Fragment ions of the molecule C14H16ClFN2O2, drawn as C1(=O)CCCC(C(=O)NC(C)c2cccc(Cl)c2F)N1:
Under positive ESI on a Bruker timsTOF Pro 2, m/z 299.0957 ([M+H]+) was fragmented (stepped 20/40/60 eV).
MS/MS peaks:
dominant (above 30% of base peak):
98.0601 [C5H8NO+] 101.0387 [C8H5+] 143.0820 [C6H11N2O2+] 157.0220 [C8H7ClF+]
intermediate (5-30%):
75.0229 [C6H3+] 102.0461 [C8H6+] 121.0451 [C8H6F+] 122.0523 [C8H7F+] 137.0155 [C8H6Cl+] 299.0953 [C14H17ClFN2O2+]
CCS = 172.2
